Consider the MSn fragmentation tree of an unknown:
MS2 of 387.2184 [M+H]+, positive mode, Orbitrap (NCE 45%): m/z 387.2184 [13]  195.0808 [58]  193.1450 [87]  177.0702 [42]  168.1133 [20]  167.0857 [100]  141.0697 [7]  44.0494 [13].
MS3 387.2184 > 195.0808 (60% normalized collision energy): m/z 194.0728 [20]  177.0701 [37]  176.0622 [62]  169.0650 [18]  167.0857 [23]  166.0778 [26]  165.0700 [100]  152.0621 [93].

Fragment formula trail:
C24H27N4O+ -(C10H16N4)-> C14H11O+
FORMULA: C24H26N4O
SMILES: O=C(C1CC1c1ccc2ccccc2c1)N1CCn2c(nnc2C2CCCC2)C1
